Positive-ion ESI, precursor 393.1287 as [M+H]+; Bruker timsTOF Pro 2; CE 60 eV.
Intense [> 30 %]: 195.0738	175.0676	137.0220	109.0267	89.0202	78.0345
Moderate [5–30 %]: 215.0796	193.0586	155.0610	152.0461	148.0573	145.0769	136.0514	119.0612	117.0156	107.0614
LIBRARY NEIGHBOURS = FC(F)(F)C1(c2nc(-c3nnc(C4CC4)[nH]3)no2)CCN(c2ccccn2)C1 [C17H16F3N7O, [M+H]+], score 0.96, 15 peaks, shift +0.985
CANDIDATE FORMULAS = C13H27Cl2FN4O2S (-0.4 ppm), C27H17FO2 (+0.4 ppm), C17H15F3N6O2 (+1.4 ppm), C23H13FN6 (+7.3 ppm), C12H26FN2O7PS (+8.1 ppm); 161 CHNOPSFCl formulas within 10 ppm
FORMULA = C17H15F3N6O2
SMILES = COc1cc(-c2noc(C3(C(F)(F)F)CCN(c4ccccn4)C3)n2)ncn1
